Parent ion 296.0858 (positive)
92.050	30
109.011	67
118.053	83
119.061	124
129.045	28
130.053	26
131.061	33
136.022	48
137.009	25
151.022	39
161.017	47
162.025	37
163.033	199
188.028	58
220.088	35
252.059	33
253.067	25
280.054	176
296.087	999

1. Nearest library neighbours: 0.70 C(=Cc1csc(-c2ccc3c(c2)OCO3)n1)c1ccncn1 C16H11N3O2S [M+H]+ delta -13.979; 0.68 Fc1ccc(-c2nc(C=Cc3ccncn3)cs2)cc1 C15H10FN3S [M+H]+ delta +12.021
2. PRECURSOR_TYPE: [M+H]+
3. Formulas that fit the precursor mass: C16H13N3OS (+2.0 ppm), C11H8F3N7 (-2.7 ppm), C15H15ClFNO2 (+3.4 ppm), C10H15ClF5NO (+7.8 ppm), C18H11F2NO (-8.0 ppm); 43 CHNOPSFCl formulas within 10 ppm
4. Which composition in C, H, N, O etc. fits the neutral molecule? C16H13N3OS
5. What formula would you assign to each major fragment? 280.054 C15H10N3OS+; 252.059 C14H10N3S+; 188.028 C9H6N3S+
6. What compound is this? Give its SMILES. s1cc(C=Cc2ccncn2)nc1-c1cccc(OC)c1
7. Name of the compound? 4-{2-[2-(3-methoxyphenyl)-1,3-thiazol-4-yl]ethenyl}pyrimidine
8. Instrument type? Bruker timsTOF Pro 2
9. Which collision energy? 20/40/60 eV combined
10. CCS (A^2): 178.2
